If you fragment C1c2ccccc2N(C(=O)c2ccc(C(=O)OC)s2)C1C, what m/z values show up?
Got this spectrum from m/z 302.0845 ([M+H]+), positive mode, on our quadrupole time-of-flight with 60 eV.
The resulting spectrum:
strong (>30%): 168.9963 97.9823
medium (5-30%): 141.0011 110.9903 115.0545 117.0575 125.9773 113.0060
